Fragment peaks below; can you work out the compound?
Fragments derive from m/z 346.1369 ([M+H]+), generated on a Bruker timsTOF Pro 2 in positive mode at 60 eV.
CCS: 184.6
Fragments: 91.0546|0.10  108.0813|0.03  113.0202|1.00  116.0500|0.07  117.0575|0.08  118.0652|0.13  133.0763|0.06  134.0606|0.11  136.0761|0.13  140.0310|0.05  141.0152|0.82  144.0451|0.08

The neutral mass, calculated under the [M+H]+ assumption, is 346.1369 - 1.0073 = 345.1296 Da.
Of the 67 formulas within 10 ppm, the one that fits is C18H17F2N3O2 (+2.1 ppm, RDBE 11).
Can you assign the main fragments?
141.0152 C7H3F2O+, loss of C11H15N3O
118.0652 C8H8N+, loss of C10H10F2N2O2
117.0575 C8H7N+, loss of C10H11F2N2O2
113.0202 C6H3F2+, loss of C12H15N3O2
91.0546 C7H7+, loss of C11H11F2N3O2; benzyl/tropylium
Hence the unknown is CCNC(=O)N1CCc2ccc(NC(=O)c3cc(F)cc(F)c3)cc21, corresponding to C18H17F2N3O2.
